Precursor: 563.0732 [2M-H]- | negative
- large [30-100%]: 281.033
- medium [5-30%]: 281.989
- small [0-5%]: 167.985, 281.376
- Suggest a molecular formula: C8H9F3N4O2S
- Assign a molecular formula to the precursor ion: C16H17F6N8O4S2-
- Compute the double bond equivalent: 5
- Suggested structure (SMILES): O=C(Nc1nnc(C(F)(F)F)s1)NC1CC(O)C1
- Compound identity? 3-[(1s,3s)-3-hydroxycyclobutyl]-1-[5-(trifluoromethyl)-1,3,4-thiadiazol-2-yl]urea
- Instrument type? Bruker timsTOF Pro 2
- Collision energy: 20 eV
- CCS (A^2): 216.1
